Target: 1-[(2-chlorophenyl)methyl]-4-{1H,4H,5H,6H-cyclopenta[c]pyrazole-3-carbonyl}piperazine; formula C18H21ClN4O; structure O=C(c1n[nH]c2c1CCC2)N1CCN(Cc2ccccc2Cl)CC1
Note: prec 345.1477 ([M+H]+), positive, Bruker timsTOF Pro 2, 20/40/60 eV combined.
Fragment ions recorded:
strong (>30%):
125.016 [C7H6Cl+],135.056,345.149 [C18H22ClN4O+]
medium (5-30%):
89.039 [C7H5+],134.072,178.099,204.114 [C11H14N3O+],211.100 [C11H16ClN2+],302.105 [C16H17ClN3O+]
Ion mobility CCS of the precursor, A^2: 185.8
